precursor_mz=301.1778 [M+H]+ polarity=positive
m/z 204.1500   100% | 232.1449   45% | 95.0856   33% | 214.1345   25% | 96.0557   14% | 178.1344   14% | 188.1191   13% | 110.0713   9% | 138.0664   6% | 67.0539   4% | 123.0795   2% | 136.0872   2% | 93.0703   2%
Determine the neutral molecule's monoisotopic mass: 300.1699. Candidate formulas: C15H20N6O (+2.2 ppm), C17H26F2S (-6.0 ppm), C14H24N2O5 (+6.7 ppm), C14H27F3OS (-9.8 ppm); 22 CHNOPSFCl formulas within 10 ppm. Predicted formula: C15H20N6O. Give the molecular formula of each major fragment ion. 232.1449 C13H18N3O+; 204.1500 C12H18N3+; 95.0856 C7H11+. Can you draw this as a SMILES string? CC(C(=O)Nc1cc(C2CC3CCC2C3)[nH]n1)n1cncn1. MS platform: Bruker timsTOF Pro 2. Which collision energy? 40 eV. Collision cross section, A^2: 178.7.
